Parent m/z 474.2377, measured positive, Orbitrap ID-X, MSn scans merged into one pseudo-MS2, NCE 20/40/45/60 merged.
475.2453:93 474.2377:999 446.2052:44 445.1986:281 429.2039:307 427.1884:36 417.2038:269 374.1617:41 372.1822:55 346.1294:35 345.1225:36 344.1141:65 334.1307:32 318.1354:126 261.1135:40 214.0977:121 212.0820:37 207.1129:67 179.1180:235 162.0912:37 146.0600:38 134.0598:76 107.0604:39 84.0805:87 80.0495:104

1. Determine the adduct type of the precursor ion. [M]+
2. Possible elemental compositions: C26H30N6O3 (+0.7 ppm), C25H43ClO2S2 (-2.2 ppm), C25H34N2O7 (+3.5 ppm), C18H35ClN10OS (-4.7 ppm); 92 CHNOPSFCl formulas within 5 ppm
3. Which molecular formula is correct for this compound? C26H30N6O3
4. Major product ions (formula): 445.1986 C24H25N6O3+, 429.2039 C24H25N6O2+, 417.2038 C23H25N6O2+
5. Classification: Phenylpiperidines
6. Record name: XMD8-92
7. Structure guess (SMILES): CCOc1cc(N2CCC(O)CC2)ccc1Nc1ncc2c(n1)N(C)c1ccccc1C(=O)N2C
